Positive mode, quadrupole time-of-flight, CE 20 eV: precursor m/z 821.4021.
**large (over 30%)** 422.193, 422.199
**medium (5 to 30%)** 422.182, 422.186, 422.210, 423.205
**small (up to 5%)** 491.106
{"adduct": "[2M+Na]+", "formula": "C24H25N5O", "precursor_ion": "C48H50N10NaO2+", "rdbe": "15"}
